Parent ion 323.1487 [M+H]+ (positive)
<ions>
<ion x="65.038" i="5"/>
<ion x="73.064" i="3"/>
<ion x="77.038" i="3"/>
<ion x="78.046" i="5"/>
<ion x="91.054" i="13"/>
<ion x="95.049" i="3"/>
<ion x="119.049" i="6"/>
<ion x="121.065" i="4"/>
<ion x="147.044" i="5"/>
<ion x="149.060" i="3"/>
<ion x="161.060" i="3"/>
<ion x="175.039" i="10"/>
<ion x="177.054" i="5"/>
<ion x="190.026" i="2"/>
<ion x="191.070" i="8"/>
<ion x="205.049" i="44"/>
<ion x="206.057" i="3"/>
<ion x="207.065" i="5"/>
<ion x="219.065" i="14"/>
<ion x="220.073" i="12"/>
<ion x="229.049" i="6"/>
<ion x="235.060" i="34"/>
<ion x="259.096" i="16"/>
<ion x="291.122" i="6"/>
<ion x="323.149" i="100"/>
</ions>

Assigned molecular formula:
C17H22O6
Annotated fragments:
259.096 C15H15O4+; 235.060 C12H11O5+; 219.065 C12H11O4+; 205.049 C11H9O4+; 91.054 C7H7+
Any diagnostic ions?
91.054 = benzyl/tropylium
What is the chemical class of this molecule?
Phenylpropanoids and polyketides / Coumarins and derivatives
Predicted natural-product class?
Shikimates and Phenylpropanoids; Coumarins; Simple coumarins
Write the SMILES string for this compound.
COc1cc2oc(=O)ccc2c(OC)c1CC(O)C(C)(C)OC
Can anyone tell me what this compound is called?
6-[(2S)-2-hydroxy-3-methoxy-3-methylbutyl]-5,7-dimethoxychromen-2-one
MS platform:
Orbitrap ID-X, MSn scans merged into one pseudo-MS2
Collision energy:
merged NCE 20/40/45/60
